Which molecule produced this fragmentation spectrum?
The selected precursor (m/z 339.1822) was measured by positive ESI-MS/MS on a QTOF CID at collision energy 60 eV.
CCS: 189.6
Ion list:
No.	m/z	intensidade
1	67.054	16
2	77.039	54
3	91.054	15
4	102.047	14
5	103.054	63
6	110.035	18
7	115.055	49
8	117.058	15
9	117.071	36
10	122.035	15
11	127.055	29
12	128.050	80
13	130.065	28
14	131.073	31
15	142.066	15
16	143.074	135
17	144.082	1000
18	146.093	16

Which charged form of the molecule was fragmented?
[M+H]+
From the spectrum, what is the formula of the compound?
C19H22N4O2
Best-matching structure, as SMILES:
c1cccc2c1c(CC(=O)Nc1cnn(CC3CCCO3)c1)cn2C
